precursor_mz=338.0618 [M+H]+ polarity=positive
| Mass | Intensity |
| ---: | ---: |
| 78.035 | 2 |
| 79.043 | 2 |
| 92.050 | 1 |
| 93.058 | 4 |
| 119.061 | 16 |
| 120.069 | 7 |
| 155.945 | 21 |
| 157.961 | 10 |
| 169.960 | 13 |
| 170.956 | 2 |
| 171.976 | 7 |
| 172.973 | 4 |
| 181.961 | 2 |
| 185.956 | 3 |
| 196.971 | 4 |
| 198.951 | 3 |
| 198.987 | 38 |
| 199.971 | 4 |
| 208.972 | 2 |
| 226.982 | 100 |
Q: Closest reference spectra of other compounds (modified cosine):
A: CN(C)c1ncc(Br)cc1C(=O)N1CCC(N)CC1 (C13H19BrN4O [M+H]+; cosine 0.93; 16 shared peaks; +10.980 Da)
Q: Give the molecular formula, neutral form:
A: C13H16BrN5O
Q: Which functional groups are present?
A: amide; pyridine; pyrazole; aryl bromide
Q: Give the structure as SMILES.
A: CN(C)c1ncc(Br)cc1C(=O)N(C)c1cnn(C)c1
Q: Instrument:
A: Bruker timsTOF Pro 2
Q: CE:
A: 40 eV
Q: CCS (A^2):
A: 166.2
